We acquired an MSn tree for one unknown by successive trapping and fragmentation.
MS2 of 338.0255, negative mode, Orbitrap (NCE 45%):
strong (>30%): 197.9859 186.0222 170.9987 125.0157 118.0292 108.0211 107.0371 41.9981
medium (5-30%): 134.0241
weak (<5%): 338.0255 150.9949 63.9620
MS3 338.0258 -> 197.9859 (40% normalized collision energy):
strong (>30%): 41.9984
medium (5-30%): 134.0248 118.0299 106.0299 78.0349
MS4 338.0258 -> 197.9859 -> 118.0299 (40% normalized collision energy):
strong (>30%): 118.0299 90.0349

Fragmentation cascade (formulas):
C15H13ClNO4S- -(C8H9Cl)-> C7H4NO4S-
- How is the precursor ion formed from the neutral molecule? [M-H]-
- Give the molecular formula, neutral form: C15H14ClNO4S
- SMILES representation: COc1ccc(S(=O)(=O)NC(=O)Cc2ccc(Cl)cc2)cc1
